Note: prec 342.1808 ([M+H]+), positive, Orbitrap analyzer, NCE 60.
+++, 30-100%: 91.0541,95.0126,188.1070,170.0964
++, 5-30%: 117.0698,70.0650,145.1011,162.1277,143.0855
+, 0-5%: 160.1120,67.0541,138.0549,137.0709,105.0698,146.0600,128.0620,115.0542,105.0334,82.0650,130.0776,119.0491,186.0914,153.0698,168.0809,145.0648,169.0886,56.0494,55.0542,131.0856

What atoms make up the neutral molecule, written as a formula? C19H23N3O3. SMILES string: N(CCNC(=O)N1CCCC1Cc1ccccc1)C(=O)c1ccco1.
